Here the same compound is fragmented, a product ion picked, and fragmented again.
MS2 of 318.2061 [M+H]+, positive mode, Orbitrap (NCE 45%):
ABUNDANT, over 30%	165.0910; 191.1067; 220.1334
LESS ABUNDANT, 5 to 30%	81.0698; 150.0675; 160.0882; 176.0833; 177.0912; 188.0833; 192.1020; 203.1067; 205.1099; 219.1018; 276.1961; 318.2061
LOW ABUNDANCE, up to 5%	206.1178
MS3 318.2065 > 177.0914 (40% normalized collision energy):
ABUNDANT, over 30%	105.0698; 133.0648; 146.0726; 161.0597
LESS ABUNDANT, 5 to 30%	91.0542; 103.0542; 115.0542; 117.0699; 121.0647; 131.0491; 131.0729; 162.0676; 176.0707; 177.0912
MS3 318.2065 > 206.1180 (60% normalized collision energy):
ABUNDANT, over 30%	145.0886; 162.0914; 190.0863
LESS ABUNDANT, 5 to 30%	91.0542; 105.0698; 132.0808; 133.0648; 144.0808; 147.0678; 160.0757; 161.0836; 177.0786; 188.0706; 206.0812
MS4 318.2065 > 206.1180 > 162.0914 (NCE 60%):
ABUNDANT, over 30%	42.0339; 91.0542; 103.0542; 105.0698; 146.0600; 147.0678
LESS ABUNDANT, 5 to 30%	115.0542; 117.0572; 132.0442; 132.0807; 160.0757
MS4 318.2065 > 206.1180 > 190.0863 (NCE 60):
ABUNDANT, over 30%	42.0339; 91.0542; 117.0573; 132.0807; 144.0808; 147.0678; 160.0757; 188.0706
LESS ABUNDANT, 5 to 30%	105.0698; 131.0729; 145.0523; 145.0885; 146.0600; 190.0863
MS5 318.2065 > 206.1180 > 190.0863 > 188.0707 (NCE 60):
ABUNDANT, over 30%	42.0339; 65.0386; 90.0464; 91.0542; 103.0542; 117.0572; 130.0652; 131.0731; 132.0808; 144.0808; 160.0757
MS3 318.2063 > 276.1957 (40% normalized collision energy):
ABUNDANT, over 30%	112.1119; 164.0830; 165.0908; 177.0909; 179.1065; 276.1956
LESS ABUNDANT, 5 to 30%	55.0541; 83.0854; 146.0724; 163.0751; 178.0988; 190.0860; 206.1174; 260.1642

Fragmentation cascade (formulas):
C19H28NO3+ -(C8H15NO)-> C11H13O2+
C19H28NO3+ -(C7H12O)-> C12H16NO2+ -(C2H4O)-> C10H12NO+
C19H28NO3+ -(C7H12O)-> C12H16NO2+ -(CH4)-> C11H12NO2+ -(H2)-> C11H10NO2+
C19H28NO3+ -(C2H2O)-> C17H26NO2+
{"formula": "C19H27NO3", "smiles": "COc1cc2c(cc1OC)C1CC(=O)C(CC(C)C)CN1CC2"}
